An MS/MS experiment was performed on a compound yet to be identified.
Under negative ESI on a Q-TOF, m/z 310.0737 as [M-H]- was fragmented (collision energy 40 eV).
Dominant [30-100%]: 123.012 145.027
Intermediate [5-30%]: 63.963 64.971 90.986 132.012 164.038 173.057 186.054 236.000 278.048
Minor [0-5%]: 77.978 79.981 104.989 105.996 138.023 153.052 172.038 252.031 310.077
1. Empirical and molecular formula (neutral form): C12H16F3NO3S
2. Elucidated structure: FC(F)(F)c1cccc(C(C)NS(=O)(=O)CCOC)c1
